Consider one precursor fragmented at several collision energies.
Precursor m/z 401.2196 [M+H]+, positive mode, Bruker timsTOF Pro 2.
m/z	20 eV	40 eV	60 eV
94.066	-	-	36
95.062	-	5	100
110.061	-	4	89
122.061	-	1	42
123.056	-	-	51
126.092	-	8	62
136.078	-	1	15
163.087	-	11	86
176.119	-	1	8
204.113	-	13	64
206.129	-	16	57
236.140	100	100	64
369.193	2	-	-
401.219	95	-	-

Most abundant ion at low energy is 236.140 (C12H18N3O2+); at high energy it is 95.062 (C5H7N2+).
{"fragments": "236.140 C12H18N3O2+, 206.129 C11H16N3O+, 204.113 C11H14N3O+, 163.087 C9H11N2O+, 136.078 C8H10NO+, 126.092 C7H12NO+, 123.056 C6H7N2O+, 122.061 C7H8NO+", "formula": "C21H28N4O4", "smiles": "COc1ccc(NC(=O)CCN2CCC(OC)(c3nc(C4CC4)no3)CC2)cc1", "name": "3-[4-(3-cyclopropyl-1,2,4-oxadiazol-5-yl)-4-methoxypiperidin-1-yl]-N-(4-methoxyphenyl)propanamide"}
